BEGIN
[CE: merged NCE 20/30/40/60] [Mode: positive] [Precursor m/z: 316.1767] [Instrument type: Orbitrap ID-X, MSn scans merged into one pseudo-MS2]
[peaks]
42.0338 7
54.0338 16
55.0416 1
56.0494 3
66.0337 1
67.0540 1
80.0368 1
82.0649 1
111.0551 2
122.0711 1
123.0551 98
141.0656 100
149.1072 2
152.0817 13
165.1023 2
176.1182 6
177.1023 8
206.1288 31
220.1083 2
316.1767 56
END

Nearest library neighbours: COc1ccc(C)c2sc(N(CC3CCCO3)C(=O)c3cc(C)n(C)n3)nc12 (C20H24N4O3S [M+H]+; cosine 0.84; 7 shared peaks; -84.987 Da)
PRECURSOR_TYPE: [M+H]+
Mass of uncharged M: 315.1695
Which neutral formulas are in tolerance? C16H21N5O2 (-0.3 ppm), C13H25ClF3N3 (+1.6 ppm), C11H21F4N5O (+3.8 ppm); 12 CHNOPSFCl formulas within 5 ppm
Which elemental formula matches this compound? C16H21N5O2
For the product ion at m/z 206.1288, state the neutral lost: C5H6N2O
Best-matching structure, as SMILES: Cc1ccc(OCC2CCN(C(=O)c3cc(C)nn3C)C2)nn1
